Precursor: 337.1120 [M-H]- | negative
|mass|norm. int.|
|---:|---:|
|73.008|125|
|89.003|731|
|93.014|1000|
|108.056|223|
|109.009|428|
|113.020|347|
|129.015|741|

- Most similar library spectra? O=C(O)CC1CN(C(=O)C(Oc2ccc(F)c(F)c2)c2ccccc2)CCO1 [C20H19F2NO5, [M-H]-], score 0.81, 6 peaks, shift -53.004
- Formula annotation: C15H16F2N4O3
- Formula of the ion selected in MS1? C15H15F2N4O3-
- Main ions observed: 129.015 C6H3F2O-; 113.020 C6H3F2-; 109.009 C6H2FO-; 108.056 C5H6N3-; 93.014 C6H2F-
- What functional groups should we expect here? amide, methoxy, benzene ring, aryl fluoride
- Compound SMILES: COc1c(F)ccc(F)c1C(=O)NCC1CCC(c2ncn[nH]2)O1
- Instrument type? Bruker timsTOF Pro 2
- Which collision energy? 60 eV
- Collision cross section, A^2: 170.0
